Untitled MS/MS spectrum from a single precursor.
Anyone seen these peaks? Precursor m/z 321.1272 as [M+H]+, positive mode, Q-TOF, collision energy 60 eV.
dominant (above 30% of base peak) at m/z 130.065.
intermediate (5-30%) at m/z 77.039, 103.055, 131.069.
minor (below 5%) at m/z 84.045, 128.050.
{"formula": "C16H20N2O3S", "smiles": "c12ccccc1n(CCC(=O)N1CCC(S(C)(=O)=O)C1)cc2"}
